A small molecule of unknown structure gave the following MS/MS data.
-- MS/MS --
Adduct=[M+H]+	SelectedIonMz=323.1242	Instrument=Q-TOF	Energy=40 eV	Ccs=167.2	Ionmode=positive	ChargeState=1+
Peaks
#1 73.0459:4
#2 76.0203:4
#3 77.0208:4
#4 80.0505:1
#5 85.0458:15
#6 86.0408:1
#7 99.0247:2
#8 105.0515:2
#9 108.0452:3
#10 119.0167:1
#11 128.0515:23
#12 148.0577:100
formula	C13H20F2N2O3S
smiles	O=C(N1CCC(F)(F)CC1)N(C1CC1)C1CCS(=O)(=O)C1
